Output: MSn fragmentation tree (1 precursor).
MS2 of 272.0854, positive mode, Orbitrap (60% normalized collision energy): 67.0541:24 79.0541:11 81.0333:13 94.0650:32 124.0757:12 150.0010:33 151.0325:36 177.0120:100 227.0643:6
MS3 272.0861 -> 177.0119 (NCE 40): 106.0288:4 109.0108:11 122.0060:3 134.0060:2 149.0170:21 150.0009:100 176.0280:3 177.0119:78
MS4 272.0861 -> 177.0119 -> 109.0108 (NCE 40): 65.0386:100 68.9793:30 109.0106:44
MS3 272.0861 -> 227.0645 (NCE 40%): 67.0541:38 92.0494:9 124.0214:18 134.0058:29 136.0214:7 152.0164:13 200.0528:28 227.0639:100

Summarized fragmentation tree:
C14H14N3OS+ -(CH3NO)-> C13H11N2S+
- How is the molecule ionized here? [M+H]+
- what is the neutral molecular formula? C14H13N3OS
- Can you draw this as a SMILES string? O=c1c2c([nH]n1-c1nc3ccccc3s1)CCCC2
